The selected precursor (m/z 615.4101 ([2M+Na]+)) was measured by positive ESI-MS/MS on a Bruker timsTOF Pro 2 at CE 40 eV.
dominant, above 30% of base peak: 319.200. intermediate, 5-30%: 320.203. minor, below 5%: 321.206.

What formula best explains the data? C16H28N2O3. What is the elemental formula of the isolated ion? C32H56N4NaO6+. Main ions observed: 319.200 C16H28N2NaO3+.
